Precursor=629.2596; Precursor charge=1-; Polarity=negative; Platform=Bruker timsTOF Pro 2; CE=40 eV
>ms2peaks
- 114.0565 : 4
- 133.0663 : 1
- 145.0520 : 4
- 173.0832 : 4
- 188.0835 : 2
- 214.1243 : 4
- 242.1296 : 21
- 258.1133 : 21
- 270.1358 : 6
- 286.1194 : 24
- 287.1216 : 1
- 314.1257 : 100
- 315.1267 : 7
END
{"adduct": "[2M-H]-", "neutral_mass": "315.1331", "formula": "C15H17N5O3", "groups": "carboxylic acid, amide, benzene ring, pyrrolidine", "name": "1-[2-(5-phenyl-2H-1,2,3,4-tetrazol-2-yl)propanoyl]pyrrolidine-3-carboxylic acid", "smiles": "CC(C(=O)N1CCC(C(=O)O)C1)n1nnc(-c2ccccc2)n1"}
